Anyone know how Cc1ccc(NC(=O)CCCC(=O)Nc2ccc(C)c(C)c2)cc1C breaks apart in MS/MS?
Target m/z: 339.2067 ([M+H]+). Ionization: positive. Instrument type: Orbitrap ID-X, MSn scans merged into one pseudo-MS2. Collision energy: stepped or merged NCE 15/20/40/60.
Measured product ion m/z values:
strong (>30%): 120.0806 148.0756 190.1226 218.1176
medium (5-30%): 51.0229 77.0385 79.0541 91.0541 93.0698 95.0490 105.0698 122.0963
